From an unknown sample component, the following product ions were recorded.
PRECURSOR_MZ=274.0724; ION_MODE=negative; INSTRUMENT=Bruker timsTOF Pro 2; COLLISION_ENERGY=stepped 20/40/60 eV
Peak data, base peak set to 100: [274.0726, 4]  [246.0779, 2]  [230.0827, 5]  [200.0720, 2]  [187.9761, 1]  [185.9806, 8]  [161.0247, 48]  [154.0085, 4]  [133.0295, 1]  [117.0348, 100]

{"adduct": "[M-H]-", "neutral_mass": "275.0794", "precursor_ion": "C14H12NO5-", "fragments": "230.0827 C13H12NO3-; 117.0348 C8H5O-", "neutral_losses": "CO2 (carbon dioxide) to 230.0827", "formula": "C14H13NO5", "rdbe": "9", "groups": "carboxylic acid, amide, benzene ring, morpholine, furan", "smiles": "o1cc(C(=O)N2CCOCC2C(=O)O)c2ccccc12"}
